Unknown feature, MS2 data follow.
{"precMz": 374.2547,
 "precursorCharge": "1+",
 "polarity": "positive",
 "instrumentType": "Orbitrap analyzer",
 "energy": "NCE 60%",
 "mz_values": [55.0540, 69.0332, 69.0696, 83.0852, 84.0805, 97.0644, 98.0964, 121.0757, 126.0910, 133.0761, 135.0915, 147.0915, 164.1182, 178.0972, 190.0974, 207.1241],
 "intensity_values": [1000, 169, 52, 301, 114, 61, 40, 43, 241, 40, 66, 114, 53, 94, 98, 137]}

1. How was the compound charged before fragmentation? [M+H]+
2. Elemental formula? C20H31N5O2
3. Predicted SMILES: CC1CCN(C(=O)N2CC(CNC(=O)C3CC3)C(c3cncn3C)C2)CC1
